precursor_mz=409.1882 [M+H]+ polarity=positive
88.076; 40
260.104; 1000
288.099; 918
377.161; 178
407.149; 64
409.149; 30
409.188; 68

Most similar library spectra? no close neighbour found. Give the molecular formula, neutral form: C22H24N4O4. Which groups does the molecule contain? amide; methoxy; benzene ring. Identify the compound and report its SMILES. COCCN(CC(=O)Nc1cccc(C)c1C)C(=O)c1n[nH]c(=O)c2ccccc12. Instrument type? Bruker timsTOF Pro 2. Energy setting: 20 eV. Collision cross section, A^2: 199.8.
